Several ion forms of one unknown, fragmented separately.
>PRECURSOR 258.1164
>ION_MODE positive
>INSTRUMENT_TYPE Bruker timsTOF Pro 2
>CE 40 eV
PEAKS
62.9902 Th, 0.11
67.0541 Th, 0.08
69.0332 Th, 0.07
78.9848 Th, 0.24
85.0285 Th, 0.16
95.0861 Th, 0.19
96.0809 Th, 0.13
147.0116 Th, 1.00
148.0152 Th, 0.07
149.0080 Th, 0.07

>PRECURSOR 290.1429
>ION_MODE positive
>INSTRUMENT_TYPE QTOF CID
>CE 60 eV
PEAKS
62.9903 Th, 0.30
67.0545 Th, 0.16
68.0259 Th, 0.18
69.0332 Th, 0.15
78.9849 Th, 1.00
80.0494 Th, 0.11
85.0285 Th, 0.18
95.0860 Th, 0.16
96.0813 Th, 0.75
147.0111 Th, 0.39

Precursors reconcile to 289.1353 from 258.1164 as [M+H-CH3OH]+; 289.1356 from 290.1429 as [M+H]+.
{"formula": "C13H23NO4S", "fragments": "from the [M+H]+ precursor, 147.0111 C5H7O3S+; 96.0813 C6H10N+; 78.9849 CH3O2S+; 68.0259 C4H4O+; 62.9903 CH3OS+", "name": "1-(1-methanesulfonylcyclopropanecarbonyl)-4-methoxy-3,3-dimethylpiperidine", "smiles": "COC1CCN(C(=O)C2(S(C)(=O)=O)CC2)CC1(C)C"}
